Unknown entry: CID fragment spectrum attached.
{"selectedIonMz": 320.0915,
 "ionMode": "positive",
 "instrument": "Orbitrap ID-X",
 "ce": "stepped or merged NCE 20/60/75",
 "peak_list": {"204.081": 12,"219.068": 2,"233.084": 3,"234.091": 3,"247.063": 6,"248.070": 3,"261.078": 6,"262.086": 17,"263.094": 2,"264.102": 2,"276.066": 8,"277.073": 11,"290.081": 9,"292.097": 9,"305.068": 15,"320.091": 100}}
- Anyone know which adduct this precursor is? [M]+
- So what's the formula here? C19H14NO4+
- Structural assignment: c1c2c(cc3c1OCO3)-c1cc3cc4c(cc3c[n+]1CC2)OCO4
- Name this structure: Pseudocoptisine
